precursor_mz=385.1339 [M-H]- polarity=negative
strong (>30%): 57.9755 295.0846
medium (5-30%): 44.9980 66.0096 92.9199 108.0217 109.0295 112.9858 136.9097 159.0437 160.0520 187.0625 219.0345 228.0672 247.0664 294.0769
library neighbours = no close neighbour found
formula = C19H22N4O3S
fragments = 295.0846 C15H11N4O3-; 108.0217 C6H4O2-; 66.0096 C2N3-
rdbe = 11
smiles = CCOc1cc(C2C3=C(CCCC3=O)Nc3nc(SCC)nn32)ccc1O
name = 9-(3-ethoxy-4-hydroxyphenyl)-2-(ethylsulfanyl)-5,6,7,9-tetrahydro[1,2,4]triazolo[5,1-b]quinazolin-8(4H)-one
instrument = Orbitrap ID-X
collision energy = NCE 60
